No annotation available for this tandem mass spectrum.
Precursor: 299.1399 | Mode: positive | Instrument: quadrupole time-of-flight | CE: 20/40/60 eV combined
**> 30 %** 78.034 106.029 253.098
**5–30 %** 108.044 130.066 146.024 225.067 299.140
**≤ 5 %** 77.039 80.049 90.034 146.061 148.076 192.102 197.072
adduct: [M+H]+
neutral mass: 298.1317
precursor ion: C17H19N2O3+
fragments: 253.098 C15H13N2O2+, 106.029 C6H4NO+, 78.034 C5H4N+
neutral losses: C2H6O (ethanol) to 253.098
formula: C17H18N2O3
smiles: CCOC(=O)c1ccccc1N(CC)C(=O)c1cccnc1
